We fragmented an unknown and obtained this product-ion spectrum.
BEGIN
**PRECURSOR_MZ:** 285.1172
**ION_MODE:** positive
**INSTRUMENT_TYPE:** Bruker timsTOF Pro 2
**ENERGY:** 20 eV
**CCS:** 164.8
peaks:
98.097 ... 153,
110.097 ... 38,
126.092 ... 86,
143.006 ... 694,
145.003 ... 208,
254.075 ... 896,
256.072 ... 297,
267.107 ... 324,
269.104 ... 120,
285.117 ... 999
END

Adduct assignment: [M+H]+. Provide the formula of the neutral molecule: C14H18ClFN2O. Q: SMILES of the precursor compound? CNC(=O)C1CCCC1NCc1ccc(Cl)cc1F.
